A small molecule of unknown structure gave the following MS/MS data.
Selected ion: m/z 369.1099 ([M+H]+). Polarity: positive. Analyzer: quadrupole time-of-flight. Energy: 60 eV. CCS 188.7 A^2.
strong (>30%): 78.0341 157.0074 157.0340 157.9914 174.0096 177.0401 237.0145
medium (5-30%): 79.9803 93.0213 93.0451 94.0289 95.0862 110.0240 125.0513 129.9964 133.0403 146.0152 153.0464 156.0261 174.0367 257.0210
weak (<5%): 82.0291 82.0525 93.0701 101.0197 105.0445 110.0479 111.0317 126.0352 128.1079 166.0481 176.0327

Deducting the [M+H]+ adduct from the precursor gives 369.1099 - 1.0073 = 368.1026 Da.
Got 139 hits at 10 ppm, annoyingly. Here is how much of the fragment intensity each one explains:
C12H14ClFN10O +0.4 ppm, 99%
C11H14FN10O2P +0.9 ppm, 100%
C14H19F3N2O4S +2.3 ppm, 98%
Tie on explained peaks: C14H19F3N2O4S vs C11H14FN10O2P. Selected C14H19F3N2O4S at +2.3 ppm, RDBE 5.
My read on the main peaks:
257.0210 C7H8F3N2O3S+, loss of C7H12O
237.0145 C7H7F2N2O3S+, loss of C7H13FO
176.0327 C7H5F3NO+, loss of C7H15NO3S
174.0096 C5H6N2O3S+, loss of C9H14F3O
95.0862 C7H11+, loss of C7H9F3N2O4S
94.0289 C5H4NO+, loss of C9H16F3NO3S
93.0213 C5H3NO+, loss of C9H17F3NO3S
79.9803 H2NO2S+, loss of C14H18F3NO2
78.0341 C5H4N+, loss of C9H16F3NO4S
The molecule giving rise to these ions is O=S(=O)(NC1CCC(CO)CC1)c1ccc(OCC(F)(F)F)nc1 (C14H19F3N2O4S).
